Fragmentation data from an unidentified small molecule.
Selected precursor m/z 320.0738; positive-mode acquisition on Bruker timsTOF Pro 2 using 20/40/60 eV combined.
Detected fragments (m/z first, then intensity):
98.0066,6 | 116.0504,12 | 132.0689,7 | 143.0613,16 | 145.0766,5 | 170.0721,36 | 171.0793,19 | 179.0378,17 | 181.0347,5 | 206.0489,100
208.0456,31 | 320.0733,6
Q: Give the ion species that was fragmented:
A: [M+H]+
Q: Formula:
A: C14H14ClN5S
Q: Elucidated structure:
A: Cc1ccc(CNCc2cncs2)c(-n2cc(Cl)cn2)n1
